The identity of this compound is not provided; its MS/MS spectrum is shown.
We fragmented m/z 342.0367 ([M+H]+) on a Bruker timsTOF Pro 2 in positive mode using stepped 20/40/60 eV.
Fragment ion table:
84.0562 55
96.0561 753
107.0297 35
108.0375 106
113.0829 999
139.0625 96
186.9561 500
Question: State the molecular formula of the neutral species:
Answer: C12H13BrFN5O
Question: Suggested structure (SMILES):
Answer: Cc1n[nH]c(CNC(=O)NCc2ccc(F)cc2Br)n1
